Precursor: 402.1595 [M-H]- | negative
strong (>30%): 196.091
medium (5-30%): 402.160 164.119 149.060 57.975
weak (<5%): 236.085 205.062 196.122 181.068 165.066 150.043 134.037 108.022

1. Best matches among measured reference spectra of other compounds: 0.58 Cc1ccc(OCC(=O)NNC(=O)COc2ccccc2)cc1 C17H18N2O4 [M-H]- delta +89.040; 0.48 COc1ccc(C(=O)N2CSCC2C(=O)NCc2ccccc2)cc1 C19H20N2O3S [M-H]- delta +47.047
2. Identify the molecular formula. C19H25N5O3S
3. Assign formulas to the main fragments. 236.085 C11H14N3OS-; 196.091 C9H14N3S-; 165.066 C8H9N2O2-; 164.119 C9H14N3-; 57.975 CNS-
4. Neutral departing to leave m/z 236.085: C8H10N2O2
5. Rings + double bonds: 10
6. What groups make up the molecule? amide, methoxy, thioether, benzene ring
7. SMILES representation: COc1ccc(C(=O)NNC(=O)CSc2nnc(C3CCCCC3)n2C)cc1
8. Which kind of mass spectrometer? Orbitrap ID-X
9. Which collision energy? merged NCE 20/30/60
